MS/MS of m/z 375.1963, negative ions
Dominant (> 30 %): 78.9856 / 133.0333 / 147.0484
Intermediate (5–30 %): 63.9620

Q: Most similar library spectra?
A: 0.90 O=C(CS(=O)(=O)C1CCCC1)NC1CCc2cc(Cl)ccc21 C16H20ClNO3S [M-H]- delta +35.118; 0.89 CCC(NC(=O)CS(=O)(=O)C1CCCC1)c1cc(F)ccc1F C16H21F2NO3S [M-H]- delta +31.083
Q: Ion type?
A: [M+HCOO]-
Q: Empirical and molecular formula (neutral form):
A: C16H30N2O3S
Q: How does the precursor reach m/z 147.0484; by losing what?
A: C11H20N2O3
Q: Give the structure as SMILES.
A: CC(C)C1CCN(C(=O)NCCS(=O)(=O)CC2CCC2)CC1
Q: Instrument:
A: Bruker timsTOF Pro 2
Q: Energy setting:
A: 40 eV
Q: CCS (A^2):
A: 192.8
